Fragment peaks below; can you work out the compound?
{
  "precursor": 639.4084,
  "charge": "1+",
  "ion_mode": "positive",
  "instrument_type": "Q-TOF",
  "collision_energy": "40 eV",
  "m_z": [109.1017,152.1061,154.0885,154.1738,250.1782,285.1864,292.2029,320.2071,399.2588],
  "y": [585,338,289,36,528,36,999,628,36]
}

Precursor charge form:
[2M+H]+
Neutral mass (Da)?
319.2008
Formula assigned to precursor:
C32H51N10O4+
Which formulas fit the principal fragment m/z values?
154.0885 C8H12NO2+; 109.1017 C8H13+
What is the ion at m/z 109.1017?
C8H13+
What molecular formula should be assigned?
C16H25N5O2
How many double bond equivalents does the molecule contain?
7
Predicted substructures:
amide
Which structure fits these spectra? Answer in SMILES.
CC1(C)CN(C(=O)CC2(n3cnnn3)CCOCC2)C1C1CC1
